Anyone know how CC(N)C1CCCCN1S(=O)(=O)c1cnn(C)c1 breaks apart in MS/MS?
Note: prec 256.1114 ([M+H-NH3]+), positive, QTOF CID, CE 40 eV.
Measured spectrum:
- +++ (above 30% of base peak): 145.007
- ++ (5-30%): 81.045, 97.040
- + (below 5%): 82.065, 110.098, 112.112
CCS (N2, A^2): 152.1
